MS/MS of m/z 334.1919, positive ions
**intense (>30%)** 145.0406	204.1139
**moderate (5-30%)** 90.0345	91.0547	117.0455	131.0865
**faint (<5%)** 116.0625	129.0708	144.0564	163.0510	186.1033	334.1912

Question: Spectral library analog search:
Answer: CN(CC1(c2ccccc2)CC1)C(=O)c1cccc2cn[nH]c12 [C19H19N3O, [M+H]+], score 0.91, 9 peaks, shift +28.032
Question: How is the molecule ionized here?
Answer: [M+H]+
Question: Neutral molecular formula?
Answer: C21H23N3O
Question: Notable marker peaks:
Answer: 91.0547 = benzyl/tropylium
Question: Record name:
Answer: N-propyl-N-(1,2,3,4-tetrahydronaphthalen-2-yl)-1H-indazole-7-carboxamide
Question: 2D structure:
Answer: n1cc2cccc(C(=O)N(CCC)C3CCc4ccccc4C3)c2[nH]1
Question: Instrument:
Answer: Bruker timsTOF Pro 2
Question: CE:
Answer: 20/40/60 eV combined
Question: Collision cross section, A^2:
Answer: 180.6
